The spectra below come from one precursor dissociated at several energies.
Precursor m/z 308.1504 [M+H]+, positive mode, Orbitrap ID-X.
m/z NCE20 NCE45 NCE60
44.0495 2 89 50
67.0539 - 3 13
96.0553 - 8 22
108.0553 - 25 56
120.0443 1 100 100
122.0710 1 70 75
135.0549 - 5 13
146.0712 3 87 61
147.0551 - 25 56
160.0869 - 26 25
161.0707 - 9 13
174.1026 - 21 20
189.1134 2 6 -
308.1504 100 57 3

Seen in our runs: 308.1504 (C17H18N5O+) tops the low-energy scan, 120.0443 (C7H6NO+) tops the high-energy scan.
Q: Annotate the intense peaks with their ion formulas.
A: 174.1026 C10H12N3+, 161.0707 C9H9N2O+, 160.0869 C9H10N3+, 147.0551 C8H7N2O+, 146.0712 C8H8N3+, 135.0549 C7H7N2O+, 122.0710 C6H8N3+, 120.0443 C7H6NO+
Q: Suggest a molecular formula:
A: C17H17N5O
Q: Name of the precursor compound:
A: 2-[5-(pyrimidin-2-yl)-octahydropyrrolo[3,4-c]pyrrol-2-yl]-1,3-benzoxazole
Q: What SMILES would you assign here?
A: c1cnc(N2CC3CN(c4nc5ccccc5o4)CC3C2)nc1
